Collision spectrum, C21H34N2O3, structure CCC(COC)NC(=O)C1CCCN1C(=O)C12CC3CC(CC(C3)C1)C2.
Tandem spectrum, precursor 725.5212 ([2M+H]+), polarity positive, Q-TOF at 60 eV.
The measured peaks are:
135.1166 / 21 = C10H15+; 203.1179 / 24 = C12H15N2O+; 232.1706 / 71 = C15H22NO+; 260.1650 / 100 = C16H22NO2+
Ion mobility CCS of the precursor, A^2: 266.0
